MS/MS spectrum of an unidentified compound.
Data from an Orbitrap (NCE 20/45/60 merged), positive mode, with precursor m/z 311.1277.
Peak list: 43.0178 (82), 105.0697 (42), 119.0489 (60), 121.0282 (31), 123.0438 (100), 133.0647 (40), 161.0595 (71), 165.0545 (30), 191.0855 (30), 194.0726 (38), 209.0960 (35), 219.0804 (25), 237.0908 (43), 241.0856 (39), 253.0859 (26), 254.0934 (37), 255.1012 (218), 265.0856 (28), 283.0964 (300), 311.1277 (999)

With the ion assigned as [M+H]+, the free molecule has mass 311.1277 - 1.0073 = 310.1204.
24 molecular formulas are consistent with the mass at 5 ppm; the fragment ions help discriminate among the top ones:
C19H18O4 -0.3 ppm, 100%
C10H20FN4O4P -0.6 ppm, 79%
C9H16F2N6O4 +1.0 ppm, 82%
C13H19N4O3P +3.1 ppm, 76%
The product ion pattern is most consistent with C19H18O4 (mass error -0.3 ppm, RDBE 11).
Key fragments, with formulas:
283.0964 C17H15O4+, loss of ethylene (C2H4)
255.1012 C16H15O3+, loss of C3H4O
254.0934 C16H14O3+, loss of C3H5O
241.0856 C15H13O3+, loss of C4H6O
237.0908 C16H13O2+, loss of C3H6O2
161.0595 C10H9O2+, loss of C9H10O2
43.0178 C2H3O+, loss of C17H16O3
Observed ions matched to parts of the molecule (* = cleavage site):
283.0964 *Oc1cc(-c2ccc(O)cc2)cc(=O)c2c(C)oc(C)c12
What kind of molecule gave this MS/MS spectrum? Organoheterocyclic compounds > Cycloheptafurans
Annotated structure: 8-ethoxy-6-(4-hydroxyphenyl)-1,3-dimethyl-4H-cyclohepta[c]furan-4-one (C19H18O4), CCOc1cc(-c2ccc(O)cc2)cc(=O)c2c(C)oc(C)c12
